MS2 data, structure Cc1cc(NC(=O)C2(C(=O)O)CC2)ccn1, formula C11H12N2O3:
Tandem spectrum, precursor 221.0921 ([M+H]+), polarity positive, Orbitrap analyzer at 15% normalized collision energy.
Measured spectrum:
S (above 30% of base peak)	221.0918 [C11H13N2O3+]
M (5-30%)	135.0550 [C7H7N2O+]; 203.0812 [C11H11N2O2+]
